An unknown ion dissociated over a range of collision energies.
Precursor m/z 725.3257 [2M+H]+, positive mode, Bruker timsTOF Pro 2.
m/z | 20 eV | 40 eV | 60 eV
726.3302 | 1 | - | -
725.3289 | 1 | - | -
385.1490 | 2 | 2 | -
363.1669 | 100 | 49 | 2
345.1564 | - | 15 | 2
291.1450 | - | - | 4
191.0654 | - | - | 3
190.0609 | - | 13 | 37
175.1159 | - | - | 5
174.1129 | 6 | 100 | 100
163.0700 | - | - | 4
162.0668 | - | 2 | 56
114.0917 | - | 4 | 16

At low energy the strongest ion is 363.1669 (C17H23N4O5+), but at high energy 174.1129 (C8H16NO3+) outgrows it.
formula	C17H22N4O5
smiles	Cc1[nH]c2ccnn2c(=O)c1CC(=O)N(CCC(=O)O)CC1CCCO1
